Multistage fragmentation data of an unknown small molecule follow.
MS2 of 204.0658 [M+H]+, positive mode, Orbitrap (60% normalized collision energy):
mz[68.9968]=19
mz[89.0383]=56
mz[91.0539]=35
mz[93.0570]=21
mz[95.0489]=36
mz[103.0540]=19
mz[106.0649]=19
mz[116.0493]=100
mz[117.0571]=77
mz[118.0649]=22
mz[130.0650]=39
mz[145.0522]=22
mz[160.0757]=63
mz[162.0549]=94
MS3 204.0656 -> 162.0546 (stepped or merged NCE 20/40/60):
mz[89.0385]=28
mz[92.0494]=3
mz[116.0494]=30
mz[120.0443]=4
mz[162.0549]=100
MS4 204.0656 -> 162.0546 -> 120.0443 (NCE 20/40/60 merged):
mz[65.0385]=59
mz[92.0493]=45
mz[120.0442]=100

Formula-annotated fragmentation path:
C11H10NO3+ -(C2H2O)-> C9H8NO2+ -(C2H2O)-> C7H6NO+
Formula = C11H9NO3
Smiles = c12ccccc1n(C)c(C(=O)O)cc2=O
